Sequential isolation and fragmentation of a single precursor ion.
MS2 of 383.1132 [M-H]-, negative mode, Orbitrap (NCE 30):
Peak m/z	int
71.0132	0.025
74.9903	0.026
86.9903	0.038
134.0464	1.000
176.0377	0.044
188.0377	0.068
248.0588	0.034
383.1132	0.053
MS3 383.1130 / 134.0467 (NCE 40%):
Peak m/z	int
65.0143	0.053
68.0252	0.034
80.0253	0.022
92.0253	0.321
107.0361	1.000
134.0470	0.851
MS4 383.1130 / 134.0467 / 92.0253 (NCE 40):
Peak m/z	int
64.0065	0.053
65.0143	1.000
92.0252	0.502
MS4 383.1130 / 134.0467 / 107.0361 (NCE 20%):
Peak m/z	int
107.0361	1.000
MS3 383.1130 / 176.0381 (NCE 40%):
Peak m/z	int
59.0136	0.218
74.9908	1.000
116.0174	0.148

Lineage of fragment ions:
C14H19N6O5S-, minus C9H15NO5S gives C5H4N5-, minus CH2N2 gives C4H2N3-
C14H19N6O5S-, minus C9H15NO5S gives C5H4N5-, minus CHN gives C4H3N4-
C14H19N6O5S-, minus C8H9N5O2 gives C6H10NO3S-
Which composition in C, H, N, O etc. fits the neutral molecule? C14H20N6O5S. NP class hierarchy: Carbohydrates / Nucleosides / Purine nucleos(t)ides. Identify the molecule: S-adenosylhomocysteine. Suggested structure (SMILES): Nc1ncnc2c1ncn2C1OC(CSCCC(N)C(=O)O)C(O)C1O. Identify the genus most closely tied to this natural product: Homo.
